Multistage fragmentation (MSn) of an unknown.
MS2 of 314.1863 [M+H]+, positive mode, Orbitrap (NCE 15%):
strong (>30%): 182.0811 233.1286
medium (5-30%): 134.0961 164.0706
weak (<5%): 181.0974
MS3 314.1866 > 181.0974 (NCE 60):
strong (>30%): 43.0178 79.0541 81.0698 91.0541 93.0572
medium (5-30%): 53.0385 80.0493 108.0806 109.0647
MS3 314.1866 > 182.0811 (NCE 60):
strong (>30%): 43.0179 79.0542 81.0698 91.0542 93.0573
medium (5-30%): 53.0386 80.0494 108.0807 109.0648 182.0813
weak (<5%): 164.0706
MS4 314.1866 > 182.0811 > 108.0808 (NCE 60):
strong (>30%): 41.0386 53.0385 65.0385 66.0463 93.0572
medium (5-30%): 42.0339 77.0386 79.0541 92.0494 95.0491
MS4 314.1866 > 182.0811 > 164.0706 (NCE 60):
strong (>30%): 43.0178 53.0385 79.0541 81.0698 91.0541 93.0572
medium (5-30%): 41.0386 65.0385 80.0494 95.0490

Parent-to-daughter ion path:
C18H24N3O2+ -(C9H11N)-> C9H13N2O2+
1. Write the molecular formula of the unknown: C18H23N3O2
2. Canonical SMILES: O=c1[nH]c(CC)c(C)cc1C(=O)N1CCCC1c1cccn1C
